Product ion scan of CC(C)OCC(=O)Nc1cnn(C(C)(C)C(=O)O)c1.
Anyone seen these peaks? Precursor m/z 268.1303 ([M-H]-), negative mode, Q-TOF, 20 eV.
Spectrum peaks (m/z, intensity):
above 30% of base peak: m/z 182.0930 [C8H12N3O2-]	197.1294	224.1401 [C11H18N3O2-]	268.1295 [C12H18N3O4-]
5-30%: m/z 124.0887 [C6H10N3-]	155.0820 [C7H11N2O2-]	208.1085 [C10H14N3O2-]
below 5%: m/z 97.0760 [C5H9N2-]
Collision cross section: 179.3
